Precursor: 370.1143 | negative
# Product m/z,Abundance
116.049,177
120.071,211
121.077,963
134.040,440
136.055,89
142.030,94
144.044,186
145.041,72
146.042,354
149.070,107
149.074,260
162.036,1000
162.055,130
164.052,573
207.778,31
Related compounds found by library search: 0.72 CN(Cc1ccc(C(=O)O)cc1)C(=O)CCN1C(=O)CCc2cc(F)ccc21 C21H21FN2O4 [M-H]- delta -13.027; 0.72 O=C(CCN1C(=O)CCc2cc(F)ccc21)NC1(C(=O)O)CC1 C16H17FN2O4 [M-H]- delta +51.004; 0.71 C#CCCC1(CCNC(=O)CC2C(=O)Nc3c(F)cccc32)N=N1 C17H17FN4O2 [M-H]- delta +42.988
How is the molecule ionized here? [M+Cl]-
Give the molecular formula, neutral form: C17H19F2N3O2
Structure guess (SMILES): c1[nH]c(C2(NC(=O)CCc3cccc(F)c3F)CCOC2)nc1C
Instrument: Bruker timsTOF Pro 2
Which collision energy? 60 eV
CCS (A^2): 183.4
